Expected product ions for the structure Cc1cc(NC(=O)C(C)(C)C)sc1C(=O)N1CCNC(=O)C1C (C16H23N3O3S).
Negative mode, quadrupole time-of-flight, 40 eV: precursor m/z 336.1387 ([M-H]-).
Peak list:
strong (>30%): 196.0804 [C10H14NOS-] 211.0541 [C9H11N2O2S-] 251.0736 336.1382 [C16H22N3O3S-]
medium (5-30%): 106.0301 [C6H4NO-] 111.0145 [C5H5NS-] 117.0380 138.0017 [C6H4NOS-] 195.0726 [C10H13NOS-] 196.0314 [C8H8N2O2S-]
weak (<5%): 110.0069 [C5H4NS-] 139.0102 [C6H5NOS-] 221.0741 [C11H13N2OS-] 223.0679 [C11H13NO2S-] 224.0757 [C11H14NO2S-] 239.0830
Collision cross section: 188.3
